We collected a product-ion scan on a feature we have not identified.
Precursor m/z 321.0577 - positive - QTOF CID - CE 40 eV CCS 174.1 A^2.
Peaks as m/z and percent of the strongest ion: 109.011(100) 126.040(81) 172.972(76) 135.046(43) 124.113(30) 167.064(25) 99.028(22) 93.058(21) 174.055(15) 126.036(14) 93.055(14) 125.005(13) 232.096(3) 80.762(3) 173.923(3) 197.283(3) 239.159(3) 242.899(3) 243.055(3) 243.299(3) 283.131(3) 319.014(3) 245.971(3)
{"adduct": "[M+H]+", "formula": "C11H16N2O5S2", "smiles": "CC(=O)NCCc1ccc(S(=O)(=O)NC(C)C(=O)O)s1", "name": "(2S)-2-[5-(2-acetamidoethyl)thiophene-2-sulfonamido]propanoic acid"}
